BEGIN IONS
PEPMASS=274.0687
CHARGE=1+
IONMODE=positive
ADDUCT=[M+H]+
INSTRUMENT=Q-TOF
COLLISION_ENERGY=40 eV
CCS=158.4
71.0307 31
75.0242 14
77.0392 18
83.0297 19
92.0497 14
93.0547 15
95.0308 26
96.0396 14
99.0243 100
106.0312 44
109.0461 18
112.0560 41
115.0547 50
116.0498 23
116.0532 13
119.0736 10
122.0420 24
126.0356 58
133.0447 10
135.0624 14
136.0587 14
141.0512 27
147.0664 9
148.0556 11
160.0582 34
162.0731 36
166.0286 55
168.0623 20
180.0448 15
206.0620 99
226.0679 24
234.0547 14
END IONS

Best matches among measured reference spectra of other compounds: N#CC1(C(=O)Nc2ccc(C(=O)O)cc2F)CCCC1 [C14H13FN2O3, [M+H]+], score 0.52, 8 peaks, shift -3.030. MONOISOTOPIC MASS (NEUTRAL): 273.0613. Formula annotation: C12H10F3NO3. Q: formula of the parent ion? C12H11F3NO3+. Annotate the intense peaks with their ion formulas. 112.0560 C6H7FN+; 99.0243 C5H4FO+; 71.0307 C4H4F+. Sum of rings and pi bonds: 7. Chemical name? 4-(3,3-difluorocyclobutaneamido)-3-fluorobenzoic acid. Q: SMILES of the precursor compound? c1(F)cc(C(=O)O)ccc1NC(=O)C1CC(F)(F)C1.
